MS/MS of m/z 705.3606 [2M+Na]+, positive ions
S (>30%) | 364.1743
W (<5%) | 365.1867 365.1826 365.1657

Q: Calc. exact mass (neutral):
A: 341.1852
Q: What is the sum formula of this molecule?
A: C18H23N5O2
Q: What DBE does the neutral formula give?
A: 10
Q: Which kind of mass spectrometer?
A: Bruker timsTOF Pro 2
Q: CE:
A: 40 eV
Q: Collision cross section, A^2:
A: 255.7
